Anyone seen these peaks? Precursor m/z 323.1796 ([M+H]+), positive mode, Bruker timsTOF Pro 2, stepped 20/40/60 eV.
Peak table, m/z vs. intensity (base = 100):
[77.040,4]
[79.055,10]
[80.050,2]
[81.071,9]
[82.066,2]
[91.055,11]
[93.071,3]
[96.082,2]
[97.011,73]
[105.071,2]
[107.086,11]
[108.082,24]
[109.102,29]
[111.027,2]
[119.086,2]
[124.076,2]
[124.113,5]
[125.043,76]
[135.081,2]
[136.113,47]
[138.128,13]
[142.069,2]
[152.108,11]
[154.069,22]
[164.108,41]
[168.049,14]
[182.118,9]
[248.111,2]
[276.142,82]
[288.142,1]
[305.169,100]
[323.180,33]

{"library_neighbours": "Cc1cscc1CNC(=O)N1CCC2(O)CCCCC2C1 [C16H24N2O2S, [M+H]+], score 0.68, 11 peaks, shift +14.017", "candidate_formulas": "C17H26N2O2S (+2.6 ppm), C15H31O3PS (-2.6 ppm), C12H27ClN6S (+5.2 ppm), C17H23FN2O3 (+9.5 ppm); 29 CHNOPSFCl formulas within 10 ppm", "formula": "C17H26N2O2S", "fragments": "305.169 C17H25N2OS+; 276.142 C16H22NOS+; 136.113 C9H14N+; 125.043 C7H9S+; 97.011 C5H5S+", "smiles": "CC(Cc1cccs1)NC(=O)C1(C2(O)CCNCC2)CCC1", "name": "1-(4-hydroxypiperidin-4-yl)-N-[1-(thiophen-2-yl)propan-2-yl]cyclobutane-1-carboxamide"}
